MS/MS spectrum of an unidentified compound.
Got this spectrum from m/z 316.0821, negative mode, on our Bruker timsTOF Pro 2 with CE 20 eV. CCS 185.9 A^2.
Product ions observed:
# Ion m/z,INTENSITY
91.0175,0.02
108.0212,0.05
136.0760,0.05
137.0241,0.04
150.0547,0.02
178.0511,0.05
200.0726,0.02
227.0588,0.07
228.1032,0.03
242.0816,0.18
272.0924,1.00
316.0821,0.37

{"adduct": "[M-H]-", "precursor_ion": "C16H14NO6-", "fragments": "272.0924 C15H14NO4-, 242.0816 C14H12NO3-, 136.0760 C8H10NO-", "neutral_losses": "CO2 (carbon dioxide) to 272.0924", "formula": "C16H15NO6", "groups": "carboxylic acid, amide, benzene ring, furan", "smiles": "Cc1oc(CN(C)C(=O)c2cccc3c2OCO3)cc1C(=O)O"}
